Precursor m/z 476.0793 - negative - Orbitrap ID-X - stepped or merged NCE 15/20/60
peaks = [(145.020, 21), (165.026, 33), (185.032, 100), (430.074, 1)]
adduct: [M+HCOO]-
neutral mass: 431.0817
candidate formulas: C13H19ClN9O2PS (+0.6 ppm), C17H11F6N5O2 (-1.4 ppm), C13H23Cl2F4N3O2S (-3.1 ppm), C27H14ClN3O (-3.3 ppm), C24H17NO5S (-3.8 ppm); 138 CHNOPSFCl formulas within 5 ppm
formula: C17H11F6N5O2
precursor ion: C18H12F6N5O4-
smiles: O=C(NCc1ccc(OC(F)(F)F)cc1)c1nnn(-c2ccc(C(F)(F)F)cc2)n1
